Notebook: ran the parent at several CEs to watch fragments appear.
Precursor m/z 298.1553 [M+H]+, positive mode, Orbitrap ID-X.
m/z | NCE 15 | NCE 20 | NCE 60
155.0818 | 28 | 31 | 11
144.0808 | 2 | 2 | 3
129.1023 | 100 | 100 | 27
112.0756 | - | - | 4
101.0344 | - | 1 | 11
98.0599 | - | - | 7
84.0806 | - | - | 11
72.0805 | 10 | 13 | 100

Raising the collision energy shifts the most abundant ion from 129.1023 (C6H13N2O+) to 72.0805 (C4H10N+).
{"fragments": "155.0818 C7H11N2O2+; 129.1023 C6H13N2O+; 101.0344 C3H5N2O2+; 84.0806 C5H10N+; 72.0805 C4H10N+", "formula": "C17H19N3O2", "smiles": "O=C(NCC(=O)N1CCCC1)Nc1ccc2ccccc2c1"}
